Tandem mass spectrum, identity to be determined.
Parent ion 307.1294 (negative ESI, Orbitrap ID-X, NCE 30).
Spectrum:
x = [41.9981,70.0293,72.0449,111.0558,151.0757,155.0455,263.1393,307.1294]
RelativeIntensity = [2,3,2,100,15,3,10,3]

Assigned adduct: [M-H]-. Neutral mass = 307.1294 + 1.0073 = 308.1367 Da.
Note: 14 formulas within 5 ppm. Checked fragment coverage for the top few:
C10H21ClN6O3 +1.0 ppm, 93%
C13H22F2N2O2S -1.1 ppm, 100%
C9H21N6O4P +1.6 ppm, 93%
C15H20N2O5 -1.8 ppm, 100%
Coverage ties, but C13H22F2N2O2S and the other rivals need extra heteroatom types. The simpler C15H20N2O5 is right (-1.8 ppm; RDBE 7).
Diagnostic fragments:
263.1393 C14H19N2O3-, loss of carbon dioxide (CO2)
155.0455 C6H7N2O3-, loss of C9H12O2
151.0757 C9H11O2-, loss of C6H8N2O3
111.0558 C5H7N2O-, loss of C10H12O4
Substructure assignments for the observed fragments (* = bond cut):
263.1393 *CC1C(=O)NCCN1Cc1cc(OC)cc(OC)c1
155.0455 *N1CCNC(=O)C1CC(=O)O
151.0757 *Cc1cc(OC)cc(OC)c1
It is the C15H20N2O5 compound drawn as COc1cc(CN2CCNC(=O)C2CC(=O)O)cc(OC)c1.
